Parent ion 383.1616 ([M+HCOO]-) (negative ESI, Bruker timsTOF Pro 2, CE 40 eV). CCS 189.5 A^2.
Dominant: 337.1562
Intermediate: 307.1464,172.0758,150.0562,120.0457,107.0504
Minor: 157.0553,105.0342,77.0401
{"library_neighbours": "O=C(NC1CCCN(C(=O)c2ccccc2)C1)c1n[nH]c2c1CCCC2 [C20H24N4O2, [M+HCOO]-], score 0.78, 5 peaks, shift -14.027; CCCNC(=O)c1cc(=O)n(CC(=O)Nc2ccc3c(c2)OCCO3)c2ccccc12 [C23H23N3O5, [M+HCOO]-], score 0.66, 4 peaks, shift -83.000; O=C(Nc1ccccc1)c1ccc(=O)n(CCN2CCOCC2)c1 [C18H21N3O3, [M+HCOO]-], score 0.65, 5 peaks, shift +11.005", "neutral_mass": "338.1630", "formula": "C20H22N2O3", "precursor_ion": "C21H23N2O5-", "fragments": "337.1562 C20H21N2O3-, 307.1464 C19H19N2O2-, 172.0758 C11H10NO-, 150.0562 C8H8NO2-, 120.0457 C7H6NO-, 107.0504 C7H7O-", "smiles": "CN1C(=O)CC(CNC(=O)c2cccc(CO)c2)C1c1ccccc1"}
